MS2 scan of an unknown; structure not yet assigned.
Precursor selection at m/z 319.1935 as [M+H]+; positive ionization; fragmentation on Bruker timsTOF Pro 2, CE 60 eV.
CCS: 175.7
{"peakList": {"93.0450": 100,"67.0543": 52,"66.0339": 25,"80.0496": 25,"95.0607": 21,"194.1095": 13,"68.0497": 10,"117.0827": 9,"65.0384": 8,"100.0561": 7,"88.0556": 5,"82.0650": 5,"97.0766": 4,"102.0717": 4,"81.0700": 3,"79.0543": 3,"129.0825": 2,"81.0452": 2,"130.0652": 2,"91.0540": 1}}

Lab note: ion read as [M+H]+, so M = 319.1935 - 1.0073 = 318.1862 Da.
Mass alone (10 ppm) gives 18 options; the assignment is C17H23FN4O, error +2.0 ppm, RDBE 8.
Taking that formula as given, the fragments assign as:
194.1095 C10H13FN3+, loss of C7H11NO
95.0607 C5H7N2+, loss of C12H17FN2O
93.0450 C5H5N2+, loss of C12H19FN2O
80.0496 C5H6N+, loss of C12H18FN3O
68.0497 C4H6N+, loss of C13H18FN3O
67.0543 C5H7+, loss of C12H17FN4O
66.0339 C4H4N+, loss of C13H20FN3O
Structure: O=C(CC1C=CCC1)NCC1CC(F)CN1Cc1cncnc1 (C17H23FN4O).
